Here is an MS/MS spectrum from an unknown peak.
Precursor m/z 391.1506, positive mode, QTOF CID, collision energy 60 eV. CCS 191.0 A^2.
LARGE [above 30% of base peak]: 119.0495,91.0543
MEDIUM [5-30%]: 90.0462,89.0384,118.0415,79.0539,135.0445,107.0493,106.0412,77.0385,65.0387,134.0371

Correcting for [M+H]+, the parent compound comes out at 391.1506 - 1.0073 = 390.1433 Da.
Mass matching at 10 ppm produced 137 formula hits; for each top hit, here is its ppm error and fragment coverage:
C25H20F2O2 +0.5 ppm, 100%
C19H22N2O7 +1.6 ppm, 100%
C20H18N6O3 -1.8 ppm, 100%
C17H24F2N2O4S +2.2 ppm, 100%
C22H21F3O3 -2.4 ppm, 100%
Coverage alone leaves C17H24F2N2O4S and C25H20F2O2 tied. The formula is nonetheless C17H24F2N2O4S (+2.2 ppm, RDBE 6).
Interpreting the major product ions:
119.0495 C8H7O+, loss of C9H18F2N2O3S
118.0415 C8H6O+, loss of C9H19F2N2O3S
91.0543 C7H7+, loss of C10H18F2N2O4S
90.0462 C7H6+, loss of C10H19F2N2O4S
89.0384 C7H5+, loss of C10H20F2N2O4S
Fragment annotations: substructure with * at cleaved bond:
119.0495 *C(=O)c1cc(*)ccc1C
118.0415 *C(=O)c1cc(*)ccc1C
91.0543 *c1ccc(C)c(*)c1
90.0462 *c1ccc(C)c(*)c1
Here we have 3-[(3S)-3-(difluoromethoxy)pyrrolidine-1-carbonyl]-N,N-diethyl-4-methylbenzene-1-sulfonamide, C17H24F2N2O4S, whose SMILES is CCN(CC)S(=O)(=O)c1ccc(C)c(C(=O)N2CCC(OC(F)F)C2)c1.
